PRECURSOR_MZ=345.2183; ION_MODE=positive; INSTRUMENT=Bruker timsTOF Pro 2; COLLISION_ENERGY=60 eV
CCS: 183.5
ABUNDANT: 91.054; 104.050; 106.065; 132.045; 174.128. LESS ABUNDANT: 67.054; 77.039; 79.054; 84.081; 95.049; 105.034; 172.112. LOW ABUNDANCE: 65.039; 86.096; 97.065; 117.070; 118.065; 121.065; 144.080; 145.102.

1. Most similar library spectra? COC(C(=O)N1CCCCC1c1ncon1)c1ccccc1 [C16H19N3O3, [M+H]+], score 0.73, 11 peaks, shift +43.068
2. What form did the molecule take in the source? [M+H]+
3. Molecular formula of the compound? C20H28N2O3
4. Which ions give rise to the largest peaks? 174.128 C12H16N+; 132.045 C8H6NO+; 91.054 C7H7+
5. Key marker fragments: 91.054 = benzyl/tropylium, 84.081 = tetrahydropyridinium (piperidine type), 77.039 = phenyl
6. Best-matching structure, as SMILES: COC(=O)C1CCCC1NC(C(=O)N1CCCCC1)c1ccccc1
7. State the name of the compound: methyl 2-{[2-oxo-1-phenyl-2-(piperidin-1-yl)ethyl]amino}cyclopentane-1-carboxylate
